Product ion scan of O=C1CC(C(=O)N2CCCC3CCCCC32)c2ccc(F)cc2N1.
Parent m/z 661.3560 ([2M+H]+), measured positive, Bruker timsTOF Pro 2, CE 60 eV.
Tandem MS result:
Large, >30%: m/z 164.051 [C9H7FNO+], 140.143 [C9H18N+]
Medium, 5-30%: m/z 331.181 [C19H24FN2O2+], 221.073 [C11H10FN2O2+], 209.072 [C10H10FN2O2+], 123.116 [C9H15+], 81.070 [C6H9+]
Small, <5%: m/z 168.137 [C10H18NO+]
